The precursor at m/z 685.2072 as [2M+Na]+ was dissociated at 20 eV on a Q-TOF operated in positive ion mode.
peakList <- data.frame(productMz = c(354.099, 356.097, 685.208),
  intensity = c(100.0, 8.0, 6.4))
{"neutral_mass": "331.1088", "formula": "C17H18ClN3O2"}
